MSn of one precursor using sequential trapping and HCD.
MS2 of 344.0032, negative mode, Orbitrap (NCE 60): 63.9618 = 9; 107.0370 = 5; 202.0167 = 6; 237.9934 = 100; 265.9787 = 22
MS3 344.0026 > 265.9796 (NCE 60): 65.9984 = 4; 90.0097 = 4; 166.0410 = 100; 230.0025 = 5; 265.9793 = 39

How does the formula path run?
C13H12Cl2N3O2S- -(C3H7Cl)-> C10H5ClN3O2S-
ADDUCT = [M-H]-
FORMULA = C13H13Cl2N3O2S
SMILES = c1(Cl)cnc(Cl)nc1Nc1ccccc1S(=O)(=O)C(C)C
